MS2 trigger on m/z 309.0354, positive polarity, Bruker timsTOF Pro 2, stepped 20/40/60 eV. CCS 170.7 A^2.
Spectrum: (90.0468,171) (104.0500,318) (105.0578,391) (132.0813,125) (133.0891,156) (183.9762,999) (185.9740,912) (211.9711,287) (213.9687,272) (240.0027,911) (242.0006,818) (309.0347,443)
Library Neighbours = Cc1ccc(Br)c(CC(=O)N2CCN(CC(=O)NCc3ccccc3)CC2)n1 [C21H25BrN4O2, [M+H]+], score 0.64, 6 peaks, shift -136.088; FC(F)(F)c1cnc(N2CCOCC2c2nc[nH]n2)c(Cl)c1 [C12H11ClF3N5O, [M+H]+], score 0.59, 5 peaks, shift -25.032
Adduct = [M+H]+
Neutral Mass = 308.0273
Formula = C12H13BrN4O
Fragments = 240.0027 C10H11BrNO+; 211.9711 C8H7BrNO+; 183.9762 C7H7BrN+; 133.0891 C9H11N+; 132.0813 C9H10N+; 105.0578 C7H7N+; 104.0500 C7H6N+; 90.0468 C7H6+
Smiles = Cc1cc(NC(=O)CCn2cncn2)ccc1Br
Name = N-(4-bromo-3-methylphenyl)-3-(1H-1,2,4-triazol-1-yl)propanamide
